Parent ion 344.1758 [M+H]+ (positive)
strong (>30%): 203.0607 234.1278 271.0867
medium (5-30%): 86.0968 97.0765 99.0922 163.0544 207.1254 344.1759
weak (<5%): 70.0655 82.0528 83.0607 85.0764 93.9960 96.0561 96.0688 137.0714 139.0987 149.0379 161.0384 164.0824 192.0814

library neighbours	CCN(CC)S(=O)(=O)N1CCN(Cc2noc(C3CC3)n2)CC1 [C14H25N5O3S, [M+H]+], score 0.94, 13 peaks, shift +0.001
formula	C14H25N5O3S
fragments	271.0867 C10H15N4O3S+; 234.1278 C9H20N3O2S+; 207.1254 C10H15N4O+
smiles	CC(C)N(C)S(=O)(=O)N1CCN(Cc2noc(C3CC3)n2)CC1
instrument	Bruker timsTOF Pro 2
collision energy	stepped 20/40/60 eV
ccs	182.5
